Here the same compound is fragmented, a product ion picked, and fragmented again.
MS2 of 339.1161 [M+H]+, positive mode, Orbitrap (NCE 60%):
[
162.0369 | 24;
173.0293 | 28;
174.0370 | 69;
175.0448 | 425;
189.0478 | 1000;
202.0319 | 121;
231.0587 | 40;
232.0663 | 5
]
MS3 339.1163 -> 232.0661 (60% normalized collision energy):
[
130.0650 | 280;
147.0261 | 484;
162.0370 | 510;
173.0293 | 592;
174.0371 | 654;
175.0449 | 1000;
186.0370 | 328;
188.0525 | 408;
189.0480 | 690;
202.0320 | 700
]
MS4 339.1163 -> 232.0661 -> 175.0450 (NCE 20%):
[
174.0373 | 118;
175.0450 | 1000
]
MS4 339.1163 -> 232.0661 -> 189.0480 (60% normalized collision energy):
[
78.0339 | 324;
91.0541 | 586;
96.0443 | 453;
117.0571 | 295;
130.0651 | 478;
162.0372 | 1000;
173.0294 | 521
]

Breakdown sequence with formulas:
C19H19N2O2S+ -(C7H7O)-> C12H12N2OS+ -(C2H3NO)-> C10H9NS+
C19H19N2O2S+ -(C7H7O)-> C12H12N2OS+ -(C2H3O)-> C10H9N2S+
formula	C19H18N2O2S
smiles	Cc1ccccc1OCC(=O)NCc1cncc(-c2ccsc2)c1
